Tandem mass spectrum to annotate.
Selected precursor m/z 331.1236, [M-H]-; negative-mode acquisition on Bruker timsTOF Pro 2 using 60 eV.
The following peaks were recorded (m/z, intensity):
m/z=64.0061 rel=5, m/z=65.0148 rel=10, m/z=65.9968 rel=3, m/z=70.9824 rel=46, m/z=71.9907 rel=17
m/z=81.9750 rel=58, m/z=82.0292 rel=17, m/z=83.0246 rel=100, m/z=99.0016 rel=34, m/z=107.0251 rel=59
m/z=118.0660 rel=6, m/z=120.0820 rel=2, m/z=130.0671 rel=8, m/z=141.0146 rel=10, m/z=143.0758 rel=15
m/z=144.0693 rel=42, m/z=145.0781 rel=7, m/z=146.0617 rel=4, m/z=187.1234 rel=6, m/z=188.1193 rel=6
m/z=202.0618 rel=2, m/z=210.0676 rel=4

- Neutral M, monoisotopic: 332.1307
- Annotate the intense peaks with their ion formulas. 141.0146 C5H5N2OS-; 99.0016 C3H3N2S-; 81.9750 C3NS-
- Candidate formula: C16H20N4O2S
- Hydrogen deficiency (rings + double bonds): 9
- Substructures: amide; tertiary amine; benzene ring; thiazole
- Annotated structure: CC(=O)Nc1nc(C(=O)Nc2ccc(CN(C)C)c(C)c2)cs1
